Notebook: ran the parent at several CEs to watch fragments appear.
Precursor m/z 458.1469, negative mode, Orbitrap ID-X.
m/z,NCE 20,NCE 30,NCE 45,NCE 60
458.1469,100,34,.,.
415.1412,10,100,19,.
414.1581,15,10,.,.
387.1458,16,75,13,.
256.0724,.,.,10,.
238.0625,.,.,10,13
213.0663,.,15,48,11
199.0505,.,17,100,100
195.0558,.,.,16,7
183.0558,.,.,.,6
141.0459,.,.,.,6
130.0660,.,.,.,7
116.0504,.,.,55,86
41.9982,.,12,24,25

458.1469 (C24H20N5O5-) dominates at low energy and 199.0505 (C11H7N2O2-) at high energy.
ADDUCT	[M-H]-
FRAGMENTS	415.1412 C23H19N4O4-, 414.1581 C23H20N5O3-, 387.1458 C22H19N4O3-, 238.0625 C13H8N3O2-, 213.0663 C12H9N2O2-, 199.0505 C11H7N2O2-, 195.0558 C12H7N2O-, 116.0504 C8H6N-
FORMULA	C24H21N5O5
SMILES	c1cccc2c1cc1n2CC(=O)N(CC(=O)NCc2cccc(C3(C)NC(=O)NC3=O)c2)C1=O
